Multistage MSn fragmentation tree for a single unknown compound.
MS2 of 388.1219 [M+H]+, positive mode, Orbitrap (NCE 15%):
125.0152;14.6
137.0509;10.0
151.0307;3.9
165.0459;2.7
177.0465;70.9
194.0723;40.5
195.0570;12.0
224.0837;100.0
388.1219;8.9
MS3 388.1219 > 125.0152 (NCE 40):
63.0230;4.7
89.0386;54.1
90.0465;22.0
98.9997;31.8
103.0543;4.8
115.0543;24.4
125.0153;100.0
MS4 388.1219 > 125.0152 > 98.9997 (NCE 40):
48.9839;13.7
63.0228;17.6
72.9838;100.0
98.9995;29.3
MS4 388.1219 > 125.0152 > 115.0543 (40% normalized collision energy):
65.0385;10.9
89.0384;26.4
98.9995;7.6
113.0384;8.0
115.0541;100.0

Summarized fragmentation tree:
C20H20ClFN3O2+ -(C13H14FN3O2)-> C7H6Cl+ -(C2H2)-> C5H4Cl+
1. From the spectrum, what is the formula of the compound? C20H19ClFN3O2
2. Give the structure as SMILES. Fc1ccc(-c2noc(CNC3(Cc4ccc(Cl)cc4)CCOC3)n2)cc1
